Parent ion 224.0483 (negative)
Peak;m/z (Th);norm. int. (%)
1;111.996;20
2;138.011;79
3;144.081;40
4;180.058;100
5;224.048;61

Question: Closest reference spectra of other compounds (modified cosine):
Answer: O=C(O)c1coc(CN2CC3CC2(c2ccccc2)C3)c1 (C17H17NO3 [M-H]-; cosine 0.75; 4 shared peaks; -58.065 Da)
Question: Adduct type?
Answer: [M-H]-
Question: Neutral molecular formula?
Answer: C11H12ClNO2
Question: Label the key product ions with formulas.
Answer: 180.058 C10H11ClN-; 144.081 C10H10N-; 138.011 C7H5ClN-; 111.996 C5H3ClN-
Question: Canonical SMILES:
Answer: CC1(C)C(C(=O)O)C1c1ccncc1Cl
Question: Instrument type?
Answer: Orbitrap ID-X
Question: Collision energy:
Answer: NCE 30
